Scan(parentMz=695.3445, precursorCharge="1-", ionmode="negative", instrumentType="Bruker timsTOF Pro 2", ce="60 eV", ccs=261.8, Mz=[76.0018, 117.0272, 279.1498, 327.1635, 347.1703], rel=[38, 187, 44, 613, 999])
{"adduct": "[2M-H]-", "formula": "C18H22F2N4O", "name": "5-(difluoromethyl)-N-{1-[(2-methylphenyl)methyl]piperidin-4-yl}-1H-pyrazole-3-carboxamide", "smiles": "Cc1ccccc1CN1CCC(NC(=O)c2cc(C(F)F)[nH]n2)CC1"}
